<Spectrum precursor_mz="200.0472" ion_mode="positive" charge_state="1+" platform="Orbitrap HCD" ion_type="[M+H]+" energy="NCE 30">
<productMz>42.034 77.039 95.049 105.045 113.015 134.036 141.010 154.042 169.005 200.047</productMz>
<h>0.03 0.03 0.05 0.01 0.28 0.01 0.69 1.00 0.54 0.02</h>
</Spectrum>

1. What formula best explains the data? C9H10ClNO2
2. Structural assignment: CNC(C(=O)O)c1ccccc1Cl
3. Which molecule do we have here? (R)-2-(2-Chlorophenyl)-2-(methylamino)acetic acid
